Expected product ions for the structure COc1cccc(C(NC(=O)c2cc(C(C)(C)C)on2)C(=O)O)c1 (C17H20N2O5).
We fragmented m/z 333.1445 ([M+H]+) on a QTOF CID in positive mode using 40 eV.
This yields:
# mz, Rel. Int.
152.071, 100.0
109.065, 67.3
165.055, 29.2
125.035, 25.0
137.060, 13.0
162.054, 11.3
94.042, 9.9
170.081, 8.9
77.040, 7.4
123.044, 6.7
287.138, 6.4
211.103, 4.3
Collision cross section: 186.1
